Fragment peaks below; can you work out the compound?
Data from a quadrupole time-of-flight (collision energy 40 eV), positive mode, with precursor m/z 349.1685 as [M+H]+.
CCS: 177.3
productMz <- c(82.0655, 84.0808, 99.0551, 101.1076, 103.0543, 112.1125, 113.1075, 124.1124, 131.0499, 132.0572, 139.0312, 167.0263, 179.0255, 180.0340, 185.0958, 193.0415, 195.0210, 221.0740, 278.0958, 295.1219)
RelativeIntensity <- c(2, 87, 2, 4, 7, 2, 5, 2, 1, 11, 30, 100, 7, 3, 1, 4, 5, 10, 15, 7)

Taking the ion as [M+H]+, the neutral mass is 349.1685 - 1.0073 = 348.1612 Da.
Elemental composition C19H25ClN2O2 (+2.2 ppm, RDBE 8), picked from 59 formulas within 10 ppm.
Product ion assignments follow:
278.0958 C15H17ClNO2+, loss of C4H9N
221.0740 C13H14ClO+, loss of C6H12N2O
179.0255 C10H8ClO+, loss of C9H18N2O
167.0263 C9H8ClO+, loss of C10H18N2O
139.0312 C8H8Cl+, loss of C11H18N2O2
103.0543 C8H7+, loss of C11H19ClN2O2
84.0808 C5H10N+, loss of C14H16ClNO2; tetrahydropyridinium (piperidine type)
All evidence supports C19H25ClN2O2 with the connectivity O=C(C1COc2ccc(Cl)cc2C1)N1CCC(NCC2CC2)CC1.
